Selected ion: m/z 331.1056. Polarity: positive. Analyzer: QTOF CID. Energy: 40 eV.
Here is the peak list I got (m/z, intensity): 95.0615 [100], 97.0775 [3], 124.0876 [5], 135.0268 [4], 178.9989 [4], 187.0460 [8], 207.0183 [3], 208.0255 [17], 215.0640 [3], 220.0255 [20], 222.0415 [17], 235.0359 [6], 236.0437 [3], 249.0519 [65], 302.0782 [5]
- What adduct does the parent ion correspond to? [M+H]+
- Formula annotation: C16H18N4S2
- Structural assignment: Cc1nc(-c2cc3c(s2)CCN(Cc2nccn2C)C3)cs1
